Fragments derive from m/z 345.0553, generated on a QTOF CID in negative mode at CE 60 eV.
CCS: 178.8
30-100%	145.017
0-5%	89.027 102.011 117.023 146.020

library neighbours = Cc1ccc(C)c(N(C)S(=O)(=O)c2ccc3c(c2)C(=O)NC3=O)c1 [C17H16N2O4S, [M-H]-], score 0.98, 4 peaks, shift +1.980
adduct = [M-H]-
formula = C16H14N2O5S
name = N-(2-hydroxyethyl)-1,3-dioxo-N-phenyl-2,3-dihydro-1H-isoindole-5-sulfonamide
smiles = O=C1NC(=O)c2cc(S(=O)(=O)N(CCO)c3ccccc3)ccc21
